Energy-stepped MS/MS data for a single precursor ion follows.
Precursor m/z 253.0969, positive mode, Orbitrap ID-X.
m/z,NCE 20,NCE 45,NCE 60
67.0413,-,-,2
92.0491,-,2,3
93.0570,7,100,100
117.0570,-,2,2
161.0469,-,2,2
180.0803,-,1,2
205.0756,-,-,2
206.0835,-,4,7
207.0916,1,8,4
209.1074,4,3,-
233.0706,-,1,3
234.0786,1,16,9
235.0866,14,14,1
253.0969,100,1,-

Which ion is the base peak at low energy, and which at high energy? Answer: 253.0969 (C15H13N2O2+) and 93.0570 (C6H7N+), respectively.
{"adduct": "[M+H]+", "fragments": "235.0866 C15H11N2O+, 234.0786 C15H10N2O+, 93.0570 C6H7N+", "formula": "C15H12N2O2", "smiles": "O=C(O)c1cc2ccccc2n1Cc1ccncc1"}
